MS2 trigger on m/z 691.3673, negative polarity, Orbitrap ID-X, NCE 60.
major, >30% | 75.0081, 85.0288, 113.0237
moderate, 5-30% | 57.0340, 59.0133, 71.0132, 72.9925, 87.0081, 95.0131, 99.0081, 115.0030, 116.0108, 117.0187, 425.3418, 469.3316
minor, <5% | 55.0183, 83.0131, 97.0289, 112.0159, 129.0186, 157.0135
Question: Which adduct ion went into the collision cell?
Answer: [M+HCOO]-
Question: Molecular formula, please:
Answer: C36H54O10
Question: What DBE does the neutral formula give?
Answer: 10
Question: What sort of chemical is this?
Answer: Prenol lipids
Question: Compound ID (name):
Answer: Monoglucuronylglycyrrhetinic acid
Question: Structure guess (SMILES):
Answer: CC1(C(=O)O)CCC2(C)CCC3(C)C(=CC(=O)C4C5(C)CCC(OC6OC(C(=O)O)C(O)C(O)C6O)C(C)(C)C5CCC43C)C2C1
